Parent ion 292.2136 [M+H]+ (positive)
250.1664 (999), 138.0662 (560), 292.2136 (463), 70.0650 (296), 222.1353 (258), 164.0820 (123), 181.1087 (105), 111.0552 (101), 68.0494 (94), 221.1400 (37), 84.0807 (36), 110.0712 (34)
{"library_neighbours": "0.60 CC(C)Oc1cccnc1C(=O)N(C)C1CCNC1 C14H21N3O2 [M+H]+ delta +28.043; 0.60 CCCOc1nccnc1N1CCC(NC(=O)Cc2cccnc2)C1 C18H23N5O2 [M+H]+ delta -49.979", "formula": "C15H25N5O", "rdbe": "6", "smiles": "CC(C)Oc1cc(N2CCN(C3CCNC3)CC2)ncn1", "instrument": "Orbitrap ID-X", "collision_energy": "stepped or merged NCE 20/30/60"}
